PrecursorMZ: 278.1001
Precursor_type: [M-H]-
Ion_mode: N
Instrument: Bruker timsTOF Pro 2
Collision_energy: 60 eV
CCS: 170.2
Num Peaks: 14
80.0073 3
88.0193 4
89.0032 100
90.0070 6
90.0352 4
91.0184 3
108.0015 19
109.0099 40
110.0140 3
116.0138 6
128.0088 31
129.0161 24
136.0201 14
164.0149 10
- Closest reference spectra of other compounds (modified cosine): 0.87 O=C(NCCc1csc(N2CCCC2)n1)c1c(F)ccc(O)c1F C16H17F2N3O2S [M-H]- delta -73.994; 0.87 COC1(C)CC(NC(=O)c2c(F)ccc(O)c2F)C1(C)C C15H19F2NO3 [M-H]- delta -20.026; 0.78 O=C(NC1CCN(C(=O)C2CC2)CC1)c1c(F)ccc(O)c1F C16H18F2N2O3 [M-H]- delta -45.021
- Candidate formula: C15H15F2NO2
- What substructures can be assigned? amide, phenol, benzene ring, aryl fluoride
- Give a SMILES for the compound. C12CCC(C1)C1C(NC(=O)c3c(F)ccc(O)c3F)C21
